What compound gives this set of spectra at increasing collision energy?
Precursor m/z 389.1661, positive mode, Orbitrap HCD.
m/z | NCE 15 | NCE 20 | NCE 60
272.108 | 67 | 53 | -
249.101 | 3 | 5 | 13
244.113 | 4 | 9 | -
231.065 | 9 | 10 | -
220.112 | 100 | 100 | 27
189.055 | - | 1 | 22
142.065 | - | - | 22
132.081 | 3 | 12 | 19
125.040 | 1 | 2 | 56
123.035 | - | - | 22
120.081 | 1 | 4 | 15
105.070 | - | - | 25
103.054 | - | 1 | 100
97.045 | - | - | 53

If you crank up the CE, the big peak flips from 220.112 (C16H14N+) to 103.054 (C8H7+).
ADDUCT: [M+H]+
FRAGMENTS: 272.108 C16H15FNO2+, 220.112 C16H14N+, 125.040 C7H6FO+, 120.081 C8H10N+, 105.070 C8H9+, 103.054 C8H7+, 97.045 C6H6F+
FORMULA: C24H21FN2O2
SMILES: O=C(COc1ccc(F)cc1)NCC(c1ccccc1)c1c[nH]c2ccccc12
